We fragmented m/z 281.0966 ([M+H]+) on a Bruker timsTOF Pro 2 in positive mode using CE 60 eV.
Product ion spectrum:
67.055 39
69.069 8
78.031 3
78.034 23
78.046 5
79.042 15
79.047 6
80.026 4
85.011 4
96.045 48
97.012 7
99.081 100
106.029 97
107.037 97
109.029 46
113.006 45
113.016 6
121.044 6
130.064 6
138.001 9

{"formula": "C13H16N2O3S", "smiles": "COC1CCCC1Sc1nnc(-c2ccoc2C)o1"}
